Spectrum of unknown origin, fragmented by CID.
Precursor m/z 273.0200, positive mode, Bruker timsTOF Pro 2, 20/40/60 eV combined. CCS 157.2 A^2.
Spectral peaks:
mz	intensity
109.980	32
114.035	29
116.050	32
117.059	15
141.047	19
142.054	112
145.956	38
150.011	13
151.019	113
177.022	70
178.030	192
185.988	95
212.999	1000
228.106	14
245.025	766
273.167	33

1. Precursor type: [M+H-NH3]+
2. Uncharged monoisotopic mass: 289.0385
3. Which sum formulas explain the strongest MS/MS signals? 245.025 C10H11Cl2N2O+, 212.999 C9H7Cl2N2+, 185.988 C8H6Cl2N+, 178.030 C9H7ClN2+, 177.022 C9H6ClN2+, 145.956 C5H2Cl2N+, 109.980 C5HClN+
4. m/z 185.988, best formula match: C8H6Cl2N+
5. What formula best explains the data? C11H13Cl2N3O2
6. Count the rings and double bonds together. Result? 6
7. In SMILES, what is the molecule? COC1CC(C(N)=O)N(c2ncc(Cl)cc2Cl)C1
